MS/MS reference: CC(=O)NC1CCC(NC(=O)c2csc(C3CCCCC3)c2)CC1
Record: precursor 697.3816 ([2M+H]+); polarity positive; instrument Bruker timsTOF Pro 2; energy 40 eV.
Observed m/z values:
strong (>30%): 349.1938
medium (5-30%): 140.1068 290.1573
weak (<5%): 193.0690
CCS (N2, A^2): 284.9
